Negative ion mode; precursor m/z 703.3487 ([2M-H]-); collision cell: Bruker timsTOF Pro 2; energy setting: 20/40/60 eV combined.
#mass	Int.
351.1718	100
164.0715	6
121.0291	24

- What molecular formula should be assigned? C21H24N2O3
- Exercise: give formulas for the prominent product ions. 351.1718 C21H23N2O3-; 164.0715 C9H10NO2-; 121.0291 C7H5O2-
- Deduced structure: CC1(CNC(=O)N2CCOc3cc(O)ccc3C2)Cc2ccccc2C1
